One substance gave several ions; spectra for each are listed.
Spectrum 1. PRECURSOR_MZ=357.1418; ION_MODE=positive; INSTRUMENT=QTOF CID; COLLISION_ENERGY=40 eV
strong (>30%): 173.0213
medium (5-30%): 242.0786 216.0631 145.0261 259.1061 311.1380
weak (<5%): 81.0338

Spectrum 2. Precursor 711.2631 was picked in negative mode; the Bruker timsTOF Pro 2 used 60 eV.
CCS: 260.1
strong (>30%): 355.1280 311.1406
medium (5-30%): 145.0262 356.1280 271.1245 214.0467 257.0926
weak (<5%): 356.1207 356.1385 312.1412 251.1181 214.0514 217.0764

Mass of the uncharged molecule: 356.1345 from 357.1418 as [M+H]+; 356.1352 from 711.2631 as [2M-H]-.
Formula	C17H19F3N2O3
Fragments	from the [M+H]+ precursor, 259.1061 C12H14F3N2O+, 242.0786 C12H11F3NO+, 216.0631 C10H9F3NO+, 173.0213 C8H4F3O+, 145.0261 C7H4F3+
Smiles	O=C(O)C(C1CC1)N1CCN(C(=O)c2cccc(C(F)(F)F)c2)CC1
